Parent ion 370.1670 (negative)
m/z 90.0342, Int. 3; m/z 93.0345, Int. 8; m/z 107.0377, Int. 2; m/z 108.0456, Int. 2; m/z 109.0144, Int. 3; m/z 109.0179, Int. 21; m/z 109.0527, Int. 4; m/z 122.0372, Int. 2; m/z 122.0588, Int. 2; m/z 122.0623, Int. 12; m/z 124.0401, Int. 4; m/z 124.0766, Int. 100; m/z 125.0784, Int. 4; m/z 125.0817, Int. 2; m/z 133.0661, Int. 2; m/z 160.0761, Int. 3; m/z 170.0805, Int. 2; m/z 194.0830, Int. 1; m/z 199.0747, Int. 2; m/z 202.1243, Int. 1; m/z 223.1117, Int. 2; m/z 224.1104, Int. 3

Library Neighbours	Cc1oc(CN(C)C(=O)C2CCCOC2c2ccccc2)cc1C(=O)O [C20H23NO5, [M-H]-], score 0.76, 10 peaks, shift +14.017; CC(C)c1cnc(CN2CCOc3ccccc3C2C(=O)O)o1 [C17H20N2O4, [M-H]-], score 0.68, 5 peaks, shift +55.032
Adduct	[M-H]-
Candidate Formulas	C15H31Cl2N3O3 (+0.1 ppm), C21H25NO5 (+2.7 ppm), C17H27FN3O3P (-8.4 ppm); 58 CHNOPSFCl formulas within 10 ppm
Formula	C21H25NO5
Smiles	Cc1ccc(C2OCCCC2C(=O)N(C)Cc2cc(C(=O)O)c(C)o2)cc1
Instrument	Bruker timsTOF Pro 2
Collision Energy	60 eV
Ccs	193.0
